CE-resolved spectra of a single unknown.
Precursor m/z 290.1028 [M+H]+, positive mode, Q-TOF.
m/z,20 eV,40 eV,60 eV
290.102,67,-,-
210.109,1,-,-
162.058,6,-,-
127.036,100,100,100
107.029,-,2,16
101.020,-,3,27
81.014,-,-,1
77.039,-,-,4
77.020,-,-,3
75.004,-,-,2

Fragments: 127.036 C7H5F2+, 107.029 C7H4F+
Formula: C13H17F2NO2S
Smiles: CCN(Cc1cccc(F)c1F)C1CCS(=O)(=O)C1
